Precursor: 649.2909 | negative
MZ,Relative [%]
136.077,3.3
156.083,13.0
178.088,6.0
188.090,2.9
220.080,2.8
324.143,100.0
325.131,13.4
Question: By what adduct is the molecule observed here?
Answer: [2M-H]-
Question: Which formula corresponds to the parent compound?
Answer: C17H21F2NO3
Question: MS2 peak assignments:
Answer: 178.088 C10H12NO2-, 156.083 C8H11FNO-, 136.077 C8H10NO-
Question: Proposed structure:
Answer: O=C(O)CN(CCc1ccccc1)C(=O)C1CCC(F)(F)CC1
Question: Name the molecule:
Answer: 2-[1-(4,4-difluorocyclohexyl)-N-(2-phenylethyl)formamido]acetic acid
Question: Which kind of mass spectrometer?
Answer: Bruker timsTOF Pro 2
Question: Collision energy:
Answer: stepped 20/40/60 eV
Question: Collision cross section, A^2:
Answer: 253.0
